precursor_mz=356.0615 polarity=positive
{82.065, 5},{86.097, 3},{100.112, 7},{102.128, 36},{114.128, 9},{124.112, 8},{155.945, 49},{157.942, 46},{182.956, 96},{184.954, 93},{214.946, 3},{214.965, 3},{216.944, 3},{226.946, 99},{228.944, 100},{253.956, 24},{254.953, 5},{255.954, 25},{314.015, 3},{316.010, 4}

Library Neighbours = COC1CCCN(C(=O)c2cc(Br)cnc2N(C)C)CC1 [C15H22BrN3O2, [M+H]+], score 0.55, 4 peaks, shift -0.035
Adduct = [M+H]+
Neutral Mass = 355.0532
Formula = C14H18BrN3O3
Fragments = 253.956 C8H5BrN3O2+; 226.946 C7H4BrN2O2+; 182.956 C6H4BrN2+; 114.128 C7H16N+; 102.128 C6H16N+
Smiles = CCCN(CCC)C(=O)Cn1c(=O)oc2cc(Br)cnc21
Instrument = Bruker timsTOF Pro 2
Collision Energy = 40 eV
Ccs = 173.7
